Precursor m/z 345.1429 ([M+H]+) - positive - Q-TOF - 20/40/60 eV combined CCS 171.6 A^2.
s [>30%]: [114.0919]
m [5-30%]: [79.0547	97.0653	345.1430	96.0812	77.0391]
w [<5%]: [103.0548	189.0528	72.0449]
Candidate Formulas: C9H19F3N8OS (+0.5 ppm), C13H20F4N2O4 (-0.9 ppm), C16H19F3N2O3 (+2.5 ppm), C15H24ClF3O3 (-2.9 ppm), C14H19ClF2N6 (+8.3 ppm); 71 CHNOPSFCl formulas within 10 ppm
Formula: C16H19F3N2O3
Precursor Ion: C16H20F3N2O3+
Smiles: O=C(NCCc1ccccc1OC(F)(F)F)NC1CC2CCC1O2
Name: 3-{7-oxabicyclo[2.2.1]heptan-2-yl}-1-{2-[2-(trifluoromethoxy)phenyl]ethyl}urea
